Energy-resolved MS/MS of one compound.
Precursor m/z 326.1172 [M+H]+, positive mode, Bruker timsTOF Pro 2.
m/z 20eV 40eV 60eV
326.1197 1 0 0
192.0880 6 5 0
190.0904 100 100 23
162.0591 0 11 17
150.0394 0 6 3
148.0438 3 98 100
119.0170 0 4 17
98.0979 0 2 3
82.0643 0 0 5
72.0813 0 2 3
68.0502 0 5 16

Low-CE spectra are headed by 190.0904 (C8H16NO2S+); high-CE spectra are headed by 148.0438 (C5H10NO2S+).
Composition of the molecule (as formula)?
C14H19N3O4S
Structure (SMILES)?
CCCN(Cc1nc(-c2ccoc2)no1)C1CCS(=O)(=O)C1
